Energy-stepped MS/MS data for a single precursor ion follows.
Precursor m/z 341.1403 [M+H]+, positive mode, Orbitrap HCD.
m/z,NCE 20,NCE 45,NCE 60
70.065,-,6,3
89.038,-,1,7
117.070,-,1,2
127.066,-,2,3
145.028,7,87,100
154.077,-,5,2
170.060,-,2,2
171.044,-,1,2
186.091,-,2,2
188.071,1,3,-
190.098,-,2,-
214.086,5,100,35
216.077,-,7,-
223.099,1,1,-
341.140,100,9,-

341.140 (C18H18FN4O2+) rules the low-energy spectrum, and 145.028 (C9H5O2+) rules the high-energy one.
{"fragments": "214.086 C13H12NO2+, 145.028 C9H5O2+", "formula": "C18H17FN4O2", "smiles": "Cc1ncnc(N2CCN(C(=O)c3cc4ccccc4o3)CC2)c1F"}
